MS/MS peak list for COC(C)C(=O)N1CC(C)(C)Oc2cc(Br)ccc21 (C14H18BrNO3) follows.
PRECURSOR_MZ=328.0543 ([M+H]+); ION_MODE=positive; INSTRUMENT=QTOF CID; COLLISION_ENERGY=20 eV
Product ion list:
**low abundance, 0-5%** 174.092 [C11H12NO+] / 189.116 [C12H15NO+] / 268.033 [C12H15BrNO+]
**less abundant, 5-30%** 176.071 [C10H10NO2+]
**abundant, 30-100%** 217.111 [C13H15NO2+] / 242.018 [C10H13BrNO+] / 328.055 [C14H19BrNO3+]
Ion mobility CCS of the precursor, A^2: 164.9
